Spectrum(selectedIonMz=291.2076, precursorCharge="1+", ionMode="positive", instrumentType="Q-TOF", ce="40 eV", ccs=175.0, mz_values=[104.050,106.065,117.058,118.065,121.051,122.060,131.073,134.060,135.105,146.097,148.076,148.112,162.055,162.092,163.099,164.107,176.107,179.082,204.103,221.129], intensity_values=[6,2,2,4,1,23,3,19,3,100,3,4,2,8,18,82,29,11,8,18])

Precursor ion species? [M+H]+
Looking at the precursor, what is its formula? C17H27N2O2+
Interpret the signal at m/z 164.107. C10H14NO+
Seeing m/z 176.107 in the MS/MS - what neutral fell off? C6H13NO
Which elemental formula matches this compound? C17H26N2O2
Calculate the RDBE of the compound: 6
What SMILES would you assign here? CCC(C)(C)NC(=O)COc1cccc(N2CCCC2)c1
